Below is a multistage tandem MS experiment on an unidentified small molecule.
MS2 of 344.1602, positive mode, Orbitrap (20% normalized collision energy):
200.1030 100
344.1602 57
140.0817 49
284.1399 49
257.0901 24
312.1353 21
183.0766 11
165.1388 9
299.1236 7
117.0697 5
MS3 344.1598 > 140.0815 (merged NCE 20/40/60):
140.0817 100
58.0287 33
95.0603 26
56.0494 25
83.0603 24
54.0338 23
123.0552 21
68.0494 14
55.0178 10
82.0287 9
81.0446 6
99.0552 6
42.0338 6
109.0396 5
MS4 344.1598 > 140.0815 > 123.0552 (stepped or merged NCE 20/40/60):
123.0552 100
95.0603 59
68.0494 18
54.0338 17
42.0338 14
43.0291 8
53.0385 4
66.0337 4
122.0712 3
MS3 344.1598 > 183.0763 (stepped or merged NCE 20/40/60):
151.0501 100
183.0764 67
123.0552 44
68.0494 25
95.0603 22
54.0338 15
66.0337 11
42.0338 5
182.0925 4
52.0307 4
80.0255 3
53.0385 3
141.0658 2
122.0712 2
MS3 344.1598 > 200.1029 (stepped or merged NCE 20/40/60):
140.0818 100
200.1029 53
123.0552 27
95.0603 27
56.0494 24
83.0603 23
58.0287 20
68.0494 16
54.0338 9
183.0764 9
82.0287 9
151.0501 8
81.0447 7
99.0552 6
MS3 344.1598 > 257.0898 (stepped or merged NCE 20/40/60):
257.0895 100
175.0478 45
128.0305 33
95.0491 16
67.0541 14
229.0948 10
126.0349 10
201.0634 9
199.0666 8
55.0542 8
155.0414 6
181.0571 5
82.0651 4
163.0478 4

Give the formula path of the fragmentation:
C18H22N3O4+ -(C12H12O3)-> C6H10N3O+ -(H3N)-> C6H7N2O+
C18H22N3O4+ -(C10H11NO)-> C8H11N2O3+
C18H22N3O4+ -(C10H8O)-> C8H14N3O3+
What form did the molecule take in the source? [M+H]+
Elemental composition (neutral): C18H21N3O4
Compound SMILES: COC(=O)C(Cc1c[nH]n(C)c1=O)NC(=O)C1Cc2ccccc2C1
